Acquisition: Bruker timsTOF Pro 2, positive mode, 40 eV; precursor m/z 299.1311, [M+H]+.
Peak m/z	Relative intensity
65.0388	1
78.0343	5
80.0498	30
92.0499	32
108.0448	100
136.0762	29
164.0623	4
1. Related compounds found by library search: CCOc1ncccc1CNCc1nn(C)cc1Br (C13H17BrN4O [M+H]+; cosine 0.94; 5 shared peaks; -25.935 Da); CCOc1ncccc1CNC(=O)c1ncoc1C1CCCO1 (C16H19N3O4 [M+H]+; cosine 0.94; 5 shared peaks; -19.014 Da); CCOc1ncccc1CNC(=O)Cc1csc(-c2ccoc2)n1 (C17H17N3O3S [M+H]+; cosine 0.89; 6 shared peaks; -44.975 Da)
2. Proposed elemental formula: C16H15FN4O
3. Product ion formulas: 108.0448 C6H6NO+; 92.0499 C6H6N+; 80.0498 C5H6N+
4. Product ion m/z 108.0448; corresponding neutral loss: C10H10FN3
5. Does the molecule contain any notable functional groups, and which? benzene ring; pyridine; pyrimidine; aryl fluoride
6. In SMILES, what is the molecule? CCOc1ncccc1CNc1ncnc2c(F)cccc12
